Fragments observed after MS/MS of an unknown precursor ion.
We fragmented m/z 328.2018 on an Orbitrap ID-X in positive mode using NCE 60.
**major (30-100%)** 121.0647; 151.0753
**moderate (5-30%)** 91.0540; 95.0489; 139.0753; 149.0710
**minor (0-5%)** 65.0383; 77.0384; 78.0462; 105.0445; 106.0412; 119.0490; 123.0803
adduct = [M+H]+
formula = C19H25N3O2
smiles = C1CN(Cc2ccc(OC)cc2OC)CCN1Cc1ccncc1
name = 1-(2,4-dimethoxybenzyl)-4-(pyridin-4-ylmethyl)piperazine
